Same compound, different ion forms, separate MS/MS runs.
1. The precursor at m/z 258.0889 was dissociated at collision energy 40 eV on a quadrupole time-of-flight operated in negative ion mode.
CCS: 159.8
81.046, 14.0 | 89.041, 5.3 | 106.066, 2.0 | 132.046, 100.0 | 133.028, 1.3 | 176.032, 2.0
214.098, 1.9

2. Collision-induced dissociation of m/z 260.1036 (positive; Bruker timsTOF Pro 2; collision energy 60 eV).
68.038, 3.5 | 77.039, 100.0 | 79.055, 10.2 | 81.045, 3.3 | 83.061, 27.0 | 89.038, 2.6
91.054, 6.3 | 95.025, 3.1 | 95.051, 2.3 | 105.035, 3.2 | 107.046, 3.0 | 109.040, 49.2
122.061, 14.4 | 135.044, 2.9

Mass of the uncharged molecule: 259.0962 from 258.0889 as [M-H]-, 259.0963 from 260.1036 as [M+H]+.
Q: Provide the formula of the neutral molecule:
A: C13H13N3O3
Q: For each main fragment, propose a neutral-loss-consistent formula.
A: from the [M-H]- precursor, 132.046 C8H6NO-, 89.041 C7H5-, 81.046 C4H5N2-
Q: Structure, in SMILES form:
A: Cc1cc(NC(=O)c2ccnn2C)ccc1C(=O)O
